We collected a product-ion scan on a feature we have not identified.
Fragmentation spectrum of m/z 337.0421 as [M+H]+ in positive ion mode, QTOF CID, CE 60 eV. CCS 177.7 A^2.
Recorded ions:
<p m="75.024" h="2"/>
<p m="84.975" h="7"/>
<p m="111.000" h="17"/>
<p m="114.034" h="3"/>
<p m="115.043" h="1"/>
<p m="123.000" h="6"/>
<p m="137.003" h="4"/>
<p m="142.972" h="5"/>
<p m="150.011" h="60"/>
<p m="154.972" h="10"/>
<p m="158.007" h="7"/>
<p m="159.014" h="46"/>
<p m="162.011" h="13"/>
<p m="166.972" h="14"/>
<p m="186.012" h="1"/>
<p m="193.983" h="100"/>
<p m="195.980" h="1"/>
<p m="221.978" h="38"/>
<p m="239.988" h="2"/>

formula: C15H13ClN2O3S
groups: carboxylic acid; amide; benzene ring; pyrrolidine; thiazole; aryl chloride
smiles: O=C(O)C1CCN(C(=O)c2csc(-c3cccc(Cl)c3)n2)C1
name: 1-[2-(3-chlorophenyl)-1,3-thiazole-4-carbonyl]pyrrolidine-3-carboxylic acid
